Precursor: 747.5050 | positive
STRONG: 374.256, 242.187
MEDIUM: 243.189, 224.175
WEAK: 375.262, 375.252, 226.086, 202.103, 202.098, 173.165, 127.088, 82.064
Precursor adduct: [2M+H]+. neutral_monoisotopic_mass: 373.2478. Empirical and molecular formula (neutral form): C20H31N5O2. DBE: 8. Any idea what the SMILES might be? Cc1nc2ccccc2n1CCNC(=O)N1CCN(CC(C)(C)O)C(C)C1. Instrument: Bruker timsTOF Pro 2. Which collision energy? 60 eV. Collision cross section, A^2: 268.0.
